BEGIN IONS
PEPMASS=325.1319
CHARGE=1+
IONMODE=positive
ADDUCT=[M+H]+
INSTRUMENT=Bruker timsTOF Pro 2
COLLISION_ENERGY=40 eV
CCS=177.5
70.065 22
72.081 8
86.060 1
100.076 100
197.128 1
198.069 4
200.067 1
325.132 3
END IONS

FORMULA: C16H21ClN2O3
SMILES: c1cc(Cl)cc(OC2CCN(C(=O)C3CN(C)CCO3)C2)c1
